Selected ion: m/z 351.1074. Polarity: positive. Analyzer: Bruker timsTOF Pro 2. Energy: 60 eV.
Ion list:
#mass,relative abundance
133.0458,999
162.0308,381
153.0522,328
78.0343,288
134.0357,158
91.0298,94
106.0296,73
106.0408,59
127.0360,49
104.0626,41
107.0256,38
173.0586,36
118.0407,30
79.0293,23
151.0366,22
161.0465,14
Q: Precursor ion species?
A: [M+H]+
Q: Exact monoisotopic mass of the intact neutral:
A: 350.0991
Q: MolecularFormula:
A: C16H13F3N4O2
Q: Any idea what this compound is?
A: 3-oxo-N-{1-[3-(trifluoromethyl)phenyl]ethyl}-2H,3H-[1,2,4]triazolo[4,3-a]pyridine-8-carboxamide
Q: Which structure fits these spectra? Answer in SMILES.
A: CC(NC(=O)c1cccn2c(=O)[nH]nc12)c1cccc(C(F)(F)F)c1
